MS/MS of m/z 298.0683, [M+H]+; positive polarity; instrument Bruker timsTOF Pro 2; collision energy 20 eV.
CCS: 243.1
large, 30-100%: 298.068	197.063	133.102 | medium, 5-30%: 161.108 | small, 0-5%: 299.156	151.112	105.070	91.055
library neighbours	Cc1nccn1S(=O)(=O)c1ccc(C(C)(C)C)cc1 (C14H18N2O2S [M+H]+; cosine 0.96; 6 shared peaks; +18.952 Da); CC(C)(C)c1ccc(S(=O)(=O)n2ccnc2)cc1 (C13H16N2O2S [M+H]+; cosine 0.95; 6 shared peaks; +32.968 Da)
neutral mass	297.0606
candidate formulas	C12H15N3O2S2 (+1.5 ppm), C11H11F4NO4 (-4.7 ppm), C8H15N3O7S (-6.9 ppm); 52 CHNOPSFCl formulas within 10 ppm
formula	C12H15N3O2S2
fragments	197.063 C10H13O2S+; 133.102 C10H13+
smiles	n1ncsc1NS(=O)(=O)c1ccc(C(C)(C)C)cc1
